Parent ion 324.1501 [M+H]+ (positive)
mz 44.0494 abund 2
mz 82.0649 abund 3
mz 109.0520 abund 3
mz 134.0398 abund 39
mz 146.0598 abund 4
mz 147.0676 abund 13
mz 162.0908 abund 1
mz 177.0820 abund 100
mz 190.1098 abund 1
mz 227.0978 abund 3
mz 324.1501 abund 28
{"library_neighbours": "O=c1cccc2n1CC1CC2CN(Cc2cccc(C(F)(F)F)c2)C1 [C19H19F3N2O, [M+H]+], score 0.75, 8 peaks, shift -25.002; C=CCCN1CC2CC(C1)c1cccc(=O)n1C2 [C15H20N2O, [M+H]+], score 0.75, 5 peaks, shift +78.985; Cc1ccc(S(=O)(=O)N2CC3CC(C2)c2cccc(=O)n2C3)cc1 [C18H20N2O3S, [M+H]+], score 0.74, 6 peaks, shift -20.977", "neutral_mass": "323.1434", "formula": "C19H18FN3O", "fragments": "177.0820 C10H10FN2+, 147.0676 C9H9NO+, 146.0598 C9H8NO+, 134.0398 C8H5FN+", "groups": "tertiary amine, nitrile, benzene ring, pyridine, piperidine, aryl fluoride", "smiles": "N#Cc1ccc(CN2CC3CC(C2)c2cccc(=O)n2C3)c(F)c1", "instrument": "Orbitrap ID-X", "collision_energy": "NCE 45"}
